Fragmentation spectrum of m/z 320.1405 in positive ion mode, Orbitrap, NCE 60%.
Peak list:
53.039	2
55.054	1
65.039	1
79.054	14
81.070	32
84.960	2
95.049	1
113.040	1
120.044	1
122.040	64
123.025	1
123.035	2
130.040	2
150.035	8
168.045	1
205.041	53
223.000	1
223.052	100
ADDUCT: [M+H]+
NEUTRAL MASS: 319.1332
FRAGMENTS: 205.041 C10H6FN2O2+; 81.070 C6H9+; 79.054 C6H7+
FORMULA: C16H18FN3O3
RDBE: 9
GROUPS: amide; alcohol; benzene ring; pyrazole; aryl fluoride
SMILES: O=C(NC1CCC(O)CC1)c1nn(-c2ccccc2F)cc1O
NAME: 1-(2-fluorophenyl)-4-hydroxy-N-[(1r,4r)-4-hydroxycyclohexyl]-1H-pyrazole-3-carboxamide
